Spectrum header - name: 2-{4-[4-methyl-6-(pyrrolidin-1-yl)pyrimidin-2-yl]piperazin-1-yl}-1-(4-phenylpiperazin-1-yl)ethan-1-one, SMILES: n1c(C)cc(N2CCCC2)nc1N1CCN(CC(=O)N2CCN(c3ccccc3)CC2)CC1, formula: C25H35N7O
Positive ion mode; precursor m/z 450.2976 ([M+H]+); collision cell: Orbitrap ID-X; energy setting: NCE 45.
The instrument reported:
179.129   9 "C9H15N4+"; 205.145   100 "C11H17N4+"; 231.161   11 "C13H19N4+"; 260.187   21 "C14H22N5+"; 450.297   2 "C25H36N7O+"
